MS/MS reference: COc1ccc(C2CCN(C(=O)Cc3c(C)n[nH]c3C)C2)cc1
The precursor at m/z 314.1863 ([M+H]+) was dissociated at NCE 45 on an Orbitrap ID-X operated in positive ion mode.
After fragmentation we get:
68.049 (int. 26) [C4H6N+] | 91.054 (int. 22) [C7H7+] | 109.076 (int. 999) [C6H9N2+] | 121.064 (int. 22) [C8H9O+] | 137.071 (int. 66) [C7H9N2O+] | 161.096 (int. 81) [C11H13O+] | 178.122 (int. 66) [C11H16NO+].
